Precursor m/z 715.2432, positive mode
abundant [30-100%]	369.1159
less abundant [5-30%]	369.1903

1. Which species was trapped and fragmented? [2M+Na]+
2. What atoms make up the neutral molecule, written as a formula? C16H18N4O5
3. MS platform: Bruker timsTOF Pro 2
4. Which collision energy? 20 eV
5. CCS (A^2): 264.2
